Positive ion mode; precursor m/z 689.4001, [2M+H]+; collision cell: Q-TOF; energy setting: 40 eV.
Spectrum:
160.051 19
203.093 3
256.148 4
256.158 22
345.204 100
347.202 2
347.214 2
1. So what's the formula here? C17H24N6O2
2. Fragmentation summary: 345.204 C17H25N6O2+; 160.051 C8H6N3O+
3. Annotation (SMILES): Cc1[nH]nc2ncc(C(=O)N3CCN(C(=O)N(C)C)CC3(C)C)cc12
